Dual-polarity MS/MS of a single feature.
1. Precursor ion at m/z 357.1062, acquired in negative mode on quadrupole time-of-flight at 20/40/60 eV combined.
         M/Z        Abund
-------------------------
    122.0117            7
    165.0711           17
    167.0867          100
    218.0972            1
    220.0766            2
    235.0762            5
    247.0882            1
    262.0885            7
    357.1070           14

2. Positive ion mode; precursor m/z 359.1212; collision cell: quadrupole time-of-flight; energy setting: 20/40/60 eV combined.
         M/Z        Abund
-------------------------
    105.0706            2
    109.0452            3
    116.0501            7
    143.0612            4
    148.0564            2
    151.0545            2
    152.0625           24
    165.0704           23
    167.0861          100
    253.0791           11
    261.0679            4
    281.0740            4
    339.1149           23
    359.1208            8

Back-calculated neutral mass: 358.1135 from 357.1062 as [M-H]-; 358.1139 from 359.1212 as [M+H]+.
Empirical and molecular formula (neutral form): C19H16F2N2O3
Assign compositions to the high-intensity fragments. from the [M-H]- precursor, 167.0867 C13H11-, 165.0711 C13H9-, 122.0117 C5H2N2O2-
Name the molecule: N-[3-(difluoromethoxy)-5-methyl-1,2-oxazol-4-yl]-2,2-diphenylacetamide
Any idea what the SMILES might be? Cc1onc(OC(F)F)c1NC(=O)C(c1ccccc1)c1ccccc1
